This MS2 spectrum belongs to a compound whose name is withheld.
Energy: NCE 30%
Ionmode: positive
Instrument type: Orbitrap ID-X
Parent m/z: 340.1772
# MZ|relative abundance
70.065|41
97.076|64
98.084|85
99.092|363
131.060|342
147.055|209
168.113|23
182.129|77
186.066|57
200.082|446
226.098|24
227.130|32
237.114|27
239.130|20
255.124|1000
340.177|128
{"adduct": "[M+H]+", "formula": "C18H21N5O2", "smiles": "C=CCNC(=O)CN1CCN(C(=O)c2nccc3cccnc23)CC1", "name": "2-[4-(1,7-naphthyridine-8-carbonyl)piperazin-1-yl]-N-(prop-2-en-1-yl)acetamide"}
